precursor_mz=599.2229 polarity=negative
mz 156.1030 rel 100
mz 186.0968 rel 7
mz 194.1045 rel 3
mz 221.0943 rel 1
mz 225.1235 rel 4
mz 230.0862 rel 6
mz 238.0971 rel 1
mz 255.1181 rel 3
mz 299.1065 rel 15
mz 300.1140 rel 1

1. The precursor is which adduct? [2M-H]-
2. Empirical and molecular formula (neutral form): C13H20N2O4S
3. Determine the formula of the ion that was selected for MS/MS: C26H39N4O8S2-
4. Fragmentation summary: 299.1065 C13H19N2O4S-, 230.0862 C10H16NO3S-, 156.1030 C8H14NO2-
5. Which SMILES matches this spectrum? O=C(O)CCC1CCCCN1C(=O)CN1CSCC1=O
6. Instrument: Bruker timsTOF Pro 2
7. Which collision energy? 60 eV
8. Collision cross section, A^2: 235.2
